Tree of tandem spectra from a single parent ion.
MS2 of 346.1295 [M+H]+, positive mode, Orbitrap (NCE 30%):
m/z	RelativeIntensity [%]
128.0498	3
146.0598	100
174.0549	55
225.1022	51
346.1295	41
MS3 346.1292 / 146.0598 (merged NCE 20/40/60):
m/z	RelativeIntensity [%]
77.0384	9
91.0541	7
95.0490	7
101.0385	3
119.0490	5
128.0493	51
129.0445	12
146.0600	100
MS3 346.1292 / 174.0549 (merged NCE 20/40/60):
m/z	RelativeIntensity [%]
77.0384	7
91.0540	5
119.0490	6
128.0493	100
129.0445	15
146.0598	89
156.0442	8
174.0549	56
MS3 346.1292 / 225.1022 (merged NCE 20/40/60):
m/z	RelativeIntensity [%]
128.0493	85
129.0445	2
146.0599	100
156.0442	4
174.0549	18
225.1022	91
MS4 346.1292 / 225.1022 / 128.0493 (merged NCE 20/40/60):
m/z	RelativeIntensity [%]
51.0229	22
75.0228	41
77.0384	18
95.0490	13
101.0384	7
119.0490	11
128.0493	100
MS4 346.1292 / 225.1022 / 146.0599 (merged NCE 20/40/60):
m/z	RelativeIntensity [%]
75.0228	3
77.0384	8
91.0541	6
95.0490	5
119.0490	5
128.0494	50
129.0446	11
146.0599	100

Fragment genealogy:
C19H16N5O2+, minus C5H3N3O gives C14H13N2O+, minus C5H7NO gives C9H6N+
Empirical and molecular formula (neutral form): C19H15N5O2
SMILES: N#Cc1nccnc1OC1CCN(C(=O)c2nccc3ccccc23)C1
